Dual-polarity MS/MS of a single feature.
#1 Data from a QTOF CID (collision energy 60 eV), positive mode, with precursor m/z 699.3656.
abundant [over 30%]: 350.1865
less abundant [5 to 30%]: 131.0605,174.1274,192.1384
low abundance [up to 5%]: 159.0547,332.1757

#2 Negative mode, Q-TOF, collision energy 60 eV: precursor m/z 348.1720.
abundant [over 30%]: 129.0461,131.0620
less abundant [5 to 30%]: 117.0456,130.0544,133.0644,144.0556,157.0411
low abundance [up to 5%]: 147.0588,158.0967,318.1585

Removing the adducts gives 349.1792 from 699.3656 as [2M+H]+, 349.1793 from 348.1720 as [M-H]-.
FORMULA	C21H23N3O2
FRAGMENTS	from the [2M+H]+ precursor, 350.1865 C21H24N3O2+; 192.1384 C12H18NO+; 174.1274 C12H16N+; 159.0547 C9H7N2O+; 131.0605 C8H7N2+
SMILES	c1ccccc1C1CCN(C(=O)Cc2c[nH]c3ncccc23)CC1CO
